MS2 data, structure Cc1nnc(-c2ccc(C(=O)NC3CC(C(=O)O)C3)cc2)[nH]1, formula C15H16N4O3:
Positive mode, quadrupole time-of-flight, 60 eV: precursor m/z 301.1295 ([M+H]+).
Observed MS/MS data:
strong (>30%): 159.079 158.072 118.053 117.045 90.034
medium (5-30%): 186.066 131.061 130.065 119.060 104.050 103.055 77.039
weak (<5%): 142.052 129.044 116.050 92.050 91.054
CCS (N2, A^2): 179.7
